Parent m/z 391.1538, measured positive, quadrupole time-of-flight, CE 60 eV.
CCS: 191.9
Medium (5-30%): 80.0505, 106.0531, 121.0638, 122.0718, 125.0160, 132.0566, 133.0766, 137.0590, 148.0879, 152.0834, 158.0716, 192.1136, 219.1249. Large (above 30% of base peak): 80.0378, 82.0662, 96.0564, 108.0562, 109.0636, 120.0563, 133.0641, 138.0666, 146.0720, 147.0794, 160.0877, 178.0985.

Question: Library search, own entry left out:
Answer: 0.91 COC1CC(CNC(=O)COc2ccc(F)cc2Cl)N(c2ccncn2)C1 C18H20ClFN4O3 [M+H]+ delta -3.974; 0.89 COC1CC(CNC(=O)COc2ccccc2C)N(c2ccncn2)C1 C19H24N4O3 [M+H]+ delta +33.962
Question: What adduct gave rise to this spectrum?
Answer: [M+H]+
Question: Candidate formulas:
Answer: C19H23ClN4O3 (+1.7 ppm), C17H22N6O3S (-2.3 ppm), C11H21F3N6O6 (-2.4 ppm), C15H29Cl2FN2O4 (-5.9 ppm), C24H23ClN2O (-8.6 ppm); 136 CHNOPSFCl formulas within 10 ppm
Question: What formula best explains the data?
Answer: C19H23ClN4O3
Question: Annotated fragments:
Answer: 160.0877 C9H10N3+, 146.0720 C8H8N3+, 138.0666 C6H8N3O+, 133.0641 C9H9O+, 120.0563 C6H6N3+, 109.0636 C7H9O+, 108.0562 C5H6N3+, 96.0564 C4H6N3+
Question: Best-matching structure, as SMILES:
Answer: COC1CC(CNC(=O)COc2ccc(Cl)cc2C)N(c2ccncn2)C1
